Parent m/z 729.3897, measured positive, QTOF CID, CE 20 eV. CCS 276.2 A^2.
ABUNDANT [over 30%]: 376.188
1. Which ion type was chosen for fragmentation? [2M+Na]+
2. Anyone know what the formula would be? C22H27NO3
3. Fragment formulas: 376.188 C22H27NNaO3+
